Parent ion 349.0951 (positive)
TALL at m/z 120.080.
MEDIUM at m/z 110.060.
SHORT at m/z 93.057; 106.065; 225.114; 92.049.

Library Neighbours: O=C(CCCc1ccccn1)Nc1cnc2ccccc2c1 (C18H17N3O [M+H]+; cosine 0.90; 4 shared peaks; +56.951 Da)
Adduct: [M+H]+
Candidate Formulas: C8H19ClFN6O4P (+0.1 ppm), C10H17ClN8O2S (-1.6 ppm), C18H12F4N2O (-2.2 ppm), C11H9F5N8 (+2.3 ppm), C13H15F3N4O2S (+3.0 ppm); 51 CHNOPSFCl formulas within 5 ppm
Formula: C13H15F3N4O2S
Fragments: 120.080 C8H10N+
Smiles: O=S(=O)(NCCCc1ccccn1)c1cc(C(F)(F)F)nn1C
Instrument: Orbitrap ID-X
Collision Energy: NCE 45%
